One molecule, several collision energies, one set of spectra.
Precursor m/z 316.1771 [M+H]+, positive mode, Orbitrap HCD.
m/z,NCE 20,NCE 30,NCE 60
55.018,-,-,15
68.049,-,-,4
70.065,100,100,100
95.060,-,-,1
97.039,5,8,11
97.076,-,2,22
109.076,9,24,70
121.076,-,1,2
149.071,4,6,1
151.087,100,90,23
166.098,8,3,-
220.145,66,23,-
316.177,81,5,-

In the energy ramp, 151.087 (C8H11N2O+) starts as the base peak and 70.065 (C4H8N+) ends as it.
- What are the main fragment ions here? 220.145 C12H18N3O+, 151.087 C8H11N2O+, 109.076 C6H9N2+, 97.076 C5H9N2+, 97.039 C4H5N2O+, 70.065 C4H8N+, 55.018 C3H3O+
- Which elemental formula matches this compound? C16H21N5O2
- Can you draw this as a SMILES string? Cc1n[nH]c(C)c1CCC(=O)N1CCC(Oc2cccnn2)C1
